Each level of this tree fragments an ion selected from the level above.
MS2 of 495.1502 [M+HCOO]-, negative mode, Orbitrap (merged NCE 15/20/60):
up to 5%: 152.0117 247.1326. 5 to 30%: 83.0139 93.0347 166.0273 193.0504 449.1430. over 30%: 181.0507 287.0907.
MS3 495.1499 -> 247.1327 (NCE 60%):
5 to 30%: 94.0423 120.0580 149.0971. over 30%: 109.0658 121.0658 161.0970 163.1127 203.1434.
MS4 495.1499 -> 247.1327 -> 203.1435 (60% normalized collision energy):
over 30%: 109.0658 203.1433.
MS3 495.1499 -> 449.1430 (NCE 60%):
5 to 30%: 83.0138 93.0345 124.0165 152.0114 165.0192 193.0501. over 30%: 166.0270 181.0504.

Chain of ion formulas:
C23H27O12- -(CH2O2)-> C22H25O10-
Top-ranked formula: C22H26O10. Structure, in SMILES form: COc1ccc(CCC(=O)c2c(O)cc(O)cc2OC2OC(CO)C(O)C(O)C2O)cc1. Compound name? 4-Methoxyphlorizin.
